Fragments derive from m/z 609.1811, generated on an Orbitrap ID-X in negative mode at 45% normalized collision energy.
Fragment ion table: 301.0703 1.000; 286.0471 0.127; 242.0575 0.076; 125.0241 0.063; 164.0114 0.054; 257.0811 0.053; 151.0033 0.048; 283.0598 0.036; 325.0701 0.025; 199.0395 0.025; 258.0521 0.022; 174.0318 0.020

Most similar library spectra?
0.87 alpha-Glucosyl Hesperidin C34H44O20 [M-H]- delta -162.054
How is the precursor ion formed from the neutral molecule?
[M-H]-
Candidate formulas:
C26H40Cl2N2O8S (+0.2 ppm), C24H42Cl2F2N2O5S2 (+0.6 ppm), C28H34O15 (-2.3 ppm), C27H28F2N10OS2 (+4.4 ppm), C33H30F4N2O3S (-4.8 ppm); 448 CHNOPSFCl formulas within 5 ppm
Neutral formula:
C28H34O15
Main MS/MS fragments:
301.0703 C16H13O6-, 286.0471 C15H10O6-, 283.0598 C16H11O5-, 257.0811 C15H13O4-, 242.0575 C14H10O4-, 164.0114 C8H4O4-, 151.0033 C7H3O4-, 125.0241 C6H5O3-
Ring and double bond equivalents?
12
To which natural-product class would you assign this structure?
Shikimates and Phenylpropanoids > Flavonoids > Flavanones
Substructure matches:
ketone, phenol, alcohol, methoxy, glycoside, benzene ring
Name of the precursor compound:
hesperidin
Top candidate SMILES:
COc1ccc(C2CC(=O)c3c(O)cc(OC4OC(COC5OC(C)C(O)C(O)C5O)C(O)C(O)C4O)cc3O2)cc1O
